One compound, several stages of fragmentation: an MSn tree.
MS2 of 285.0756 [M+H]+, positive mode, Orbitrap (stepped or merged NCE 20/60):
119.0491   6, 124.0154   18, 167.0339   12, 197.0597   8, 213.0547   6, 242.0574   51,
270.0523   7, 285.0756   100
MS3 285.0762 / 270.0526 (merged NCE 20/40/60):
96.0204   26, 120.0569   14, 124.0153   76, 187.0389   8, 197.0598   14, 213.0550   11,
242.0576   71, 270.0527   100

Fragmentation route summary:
C16H13O5+, minus CH3 gives C15H10O5+
FORMULA: C16H12O5
CLASS: O-methylated flavonoids
SMILES: COc1cc(O)c2c(=O)cc(-c3ccc(O)cc3)oc2c1
NAME: Genkwanin
REPORTED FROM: Salvia rosmarinus, Daphne genkwa, Salvia yosgadensis, Salvia stenophylla and others
